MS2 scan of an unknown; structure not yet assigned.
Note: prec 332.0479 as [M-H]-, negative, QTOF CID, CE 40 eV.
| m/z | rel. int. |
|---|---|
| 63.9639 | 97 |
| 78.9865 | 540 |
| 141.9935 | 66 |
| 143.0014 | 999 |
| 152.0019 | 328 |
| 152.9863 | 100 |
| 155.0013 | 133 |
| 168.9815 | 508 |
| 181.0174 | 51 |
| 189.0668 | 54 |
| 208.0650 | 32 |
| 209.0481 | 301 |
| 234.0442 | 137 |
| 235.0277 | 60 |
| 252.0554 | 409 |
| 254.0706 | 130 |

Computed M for [M-H]-: 332.0479 + 1.0073 = 333.0552
formula_candidates=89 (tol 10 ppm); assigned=C12H16ClN3O4S; error=+0.5 ppm; rdbe=6
The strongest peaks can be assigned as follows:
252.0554 C11H11ClN3O2-, loss of CH4O2S
168.9815 C6H2ClN2O2-, loss of C6H13NO2S
152.0019 C6H3ClN3-, loss of C6H12O4S
143.0014 C5H4ClN2O-, loss of C7H11NO3S
78.9865 CH3O2S-, loss of C11H12ClN3O2
For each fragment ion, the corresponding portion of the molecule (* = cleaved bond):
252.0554 *N1CCCCC1C(=O)Nc1ncc(Cl)cc1O
168.9815 *C(=O)Nc1ncc(Cl)cc1O
143.0014 *Nc1ncc(Cl)cc1O
78.9865 *S(C)(=O)=O
In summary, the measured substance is CS(=O)(=O)N1CCCCC1C(=O)Nc1ncc(Cl)cc1O, of composition C12H16ClN3O4S.
